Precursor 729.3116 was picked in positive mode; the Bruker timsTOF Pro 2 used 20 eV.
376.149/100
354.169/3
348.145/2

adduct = [2M+Na]+
formula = C17H19N7O2
fragments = 376.149 C17H19N7NaO2+
